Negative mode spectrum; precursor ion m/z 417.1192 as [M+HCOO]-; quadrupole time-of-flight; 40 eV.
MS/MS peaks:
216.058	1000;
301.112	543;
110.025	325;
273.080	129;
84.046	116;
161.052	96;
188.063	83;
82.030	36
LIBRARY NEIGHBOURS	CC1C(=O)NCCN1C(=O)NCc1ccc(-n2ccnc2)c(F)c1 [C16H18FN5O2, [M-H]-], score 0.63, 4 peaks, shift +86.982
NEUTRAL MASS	372.1209
FORMULA	C16H16F4N4O2
FRAGMENTS	273.080 C13H10FN4O2-, 216.058 C11H7FN3O-, 161.052 C9H6FN2-, 110.025 C5H4NO2-, 84.046 C4H6NO-
RDBE	9
SMILES	O=C(NCc1ccc(-n2ccnc2)c(F)c1)N1CCC(O)(C(F)(F)F)C1
